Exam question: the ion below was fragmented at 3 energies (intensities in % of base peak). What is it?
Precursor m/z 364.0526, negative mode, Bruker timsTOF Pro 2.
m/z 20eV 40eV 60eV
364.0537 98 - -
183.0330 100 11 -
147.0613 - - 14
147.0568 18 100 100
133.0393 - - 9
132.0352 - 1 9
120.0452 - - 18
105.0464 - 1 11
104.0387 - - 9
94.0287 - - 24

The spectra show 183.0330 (C8H8ClN2O-) as the strongest signal at low energy, with 147.0568 (C8H7N2O-) taking its place at high energy.
1. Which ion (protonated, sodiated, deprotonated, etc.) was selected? [M-H]-
2. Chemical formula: C16H16ClN3O3S
3. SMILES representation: CC(=O)Nc1ccc(NC(=O)C(=O)NC(C)c2cccs2)cc1Cl
